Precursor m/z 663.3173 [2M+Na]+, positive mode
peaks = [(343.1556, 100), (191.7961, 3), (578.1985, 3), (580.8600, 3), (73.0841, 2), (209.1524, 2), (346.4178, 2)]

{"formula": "C19H20N4O", "instrument": "Bruker timsTOF Pro 2", "collision_energy": "20 eV", "ccs": "237.0"}
